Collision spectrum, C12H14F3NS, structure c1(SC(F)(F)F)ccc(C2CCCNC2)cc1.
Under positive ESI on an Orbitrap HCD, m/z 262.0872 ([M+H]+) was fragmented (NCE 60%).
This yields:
70.065  10%, 116.062  32%, 122.018  48%, 129.070  55%,
144.093  11%, 148.034  6%, 191.014  100%
